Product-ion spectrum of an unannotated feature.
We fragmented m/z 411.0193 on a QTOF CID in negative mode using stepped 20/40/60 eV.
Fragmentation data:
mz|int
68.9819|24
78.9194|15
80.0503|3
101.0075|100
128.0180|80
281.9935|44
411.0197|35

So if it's [M-H]-, the molecule itself is 411.0193 + 1.0073 = 412.0266 Da.
Allowing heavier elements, C17H18BrFN2O2S fits at +2.3 ppm (RDBE 9).
Working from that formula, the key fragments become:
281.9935 C12H10BrFNO-, loss of C5H7NOS
128.0180 C5H6NOS-, loss of C12H11BrFNO
78.9194 Br-, loss of C17H17FN2O2S; bromide
Substructure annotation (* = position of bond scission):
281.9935 *C(=O)NC(CC1CC1)c1cc(F)cc(Br)c1
128.0180 *c1scnc1COC
The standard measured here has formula C17H18BrFN2O2S and structure COCc1ncsc1C(=O)NC(CC1CC1)c1cc(F)cc(Br)c1.
